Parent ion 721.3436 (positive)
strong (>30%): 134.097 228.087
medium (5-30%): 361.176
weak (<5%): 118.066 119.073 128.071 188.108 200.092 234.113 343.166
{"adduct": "[2M+H]+", "formula": "C19H24N2O5", "precursor_ion": "C38H49N4O10+", "smiles": "CCc1ccccc1N1CC(C(=O)N2CCOC(CC(=O)O)C2)CC1=O", "name": "2-{4-[1-(2-ethylphenyl)-5-oxopyrrolidine-3-carbonyl]morpholin-2-yl}acetic acid", "instrument": "Bruker timsTOF Pro 2", "collision_energy": "60 eV", "ccs": "262.5"}
